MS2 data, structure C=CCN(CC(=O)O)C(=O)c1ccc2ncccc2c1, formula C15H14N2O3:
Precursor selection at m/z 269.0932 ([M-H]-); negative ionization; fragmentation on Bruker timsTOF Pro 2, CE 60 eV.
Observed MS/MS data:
128.0516:1000 = C9H6N-
140.0474:146
140.0511:344 = C10H6N-
141.0486:75
142.0641:191
166.0658:158
167.0600:135
193.0744:89
